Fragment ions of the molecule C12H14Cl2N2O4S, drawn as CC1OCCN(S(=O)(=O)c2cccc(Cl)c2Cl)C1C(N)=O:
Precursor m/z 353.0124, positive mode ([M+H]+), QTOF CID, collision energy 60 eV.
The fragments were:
(98.0604, 100) (144.9618, 27) (100.0760, 16) (108.9844, 15)
(172.9679, 6) (82.0652, 2)
